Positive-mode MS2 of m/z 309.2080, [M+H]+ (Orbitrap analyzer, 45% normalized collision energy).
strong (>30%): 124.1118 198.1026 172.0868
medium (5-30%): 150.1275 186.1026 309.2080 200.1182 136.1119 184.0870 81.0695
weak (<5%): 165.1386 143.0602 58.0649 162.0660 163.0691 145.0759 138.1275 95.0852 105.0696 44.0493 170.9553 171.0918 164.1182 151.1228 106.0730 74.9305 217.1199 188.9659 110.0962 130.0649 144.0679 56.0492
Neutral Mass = 308.2001
Formula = C19H24N4
Rdbe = 10
Smiles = Cc1nnc(N2CC(N3CC4CCCC4C3)C2)c2ccccc12
